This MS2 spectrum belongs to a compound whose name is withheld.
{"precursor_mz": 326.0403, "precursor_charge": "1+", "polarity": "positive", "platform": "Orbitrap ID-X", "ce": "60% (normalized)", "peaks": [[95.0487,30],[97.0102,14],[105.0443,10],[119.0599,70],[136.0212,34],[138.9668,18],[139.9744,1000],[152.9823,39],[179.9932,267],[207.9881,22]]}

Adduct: [M+H]+
Fragments: 179.9932 C8H6NS2+; 119.0599 C7H7N2+
Formula: C16H11N3OS2
Rdbe: 13
Smiles: c1cccc(-c2noc(Cc3nc(-c4cccs4)cs3)n2)c1
